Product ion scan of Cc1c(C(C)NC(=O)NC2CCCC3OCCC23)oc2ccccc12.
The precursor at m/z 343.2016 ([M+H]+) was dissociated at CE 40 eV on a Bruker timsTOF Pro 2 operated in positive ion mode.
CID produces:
91.0543, 5 <C7H7+>; 107.0854, 2 <C8H11+>; 131.0488, 7 <C9H7O+>; 131.0859, 8 <C10H11+>; 144.0559, 3 <C10H8O+>;
159.0808, 100 <C11H11O+>
